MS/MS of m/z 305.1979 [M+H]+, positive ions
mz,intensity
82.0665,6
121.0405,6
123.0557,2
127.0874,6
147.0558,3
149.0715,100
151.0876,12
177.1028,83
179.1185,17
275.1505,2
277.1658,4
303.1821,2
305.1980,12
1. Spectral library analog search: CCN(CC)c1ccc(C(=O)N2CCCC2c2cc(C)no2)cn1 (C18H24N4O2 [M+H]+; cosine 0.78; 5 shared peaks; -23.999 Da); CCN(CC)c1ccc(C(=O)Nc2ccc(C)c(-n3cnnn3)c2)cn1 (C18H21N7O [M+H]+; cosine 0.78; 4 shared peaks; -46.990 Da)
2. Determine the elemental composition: C16H24N4O2
3. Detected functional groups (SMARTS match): amide; pyridine; piperidine
4. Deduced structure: C1(C(N)=O)CCN(C(=O)c2ccc(N(CC)CC)nc2)CC1
5. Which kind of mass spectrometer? Bruker timsTOF Pro 2
6. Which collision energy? 40 eV
7. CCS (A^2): 180.0
